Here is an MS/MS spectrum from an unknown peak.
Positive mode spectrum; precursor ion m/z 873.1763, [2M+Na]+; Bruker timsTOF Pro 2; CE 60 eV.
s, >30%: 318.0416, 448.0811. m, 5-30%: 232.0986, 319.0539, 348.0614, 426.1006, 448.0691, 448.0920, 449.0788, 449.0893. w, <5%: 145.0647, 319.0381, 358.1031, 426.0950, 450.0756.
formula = C22H19NO6S
smiles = COc1ccc(C2c3c(oc4ccccc4c3=O)C(=O)N2C2CCS(=O)(=O)C2)cc1
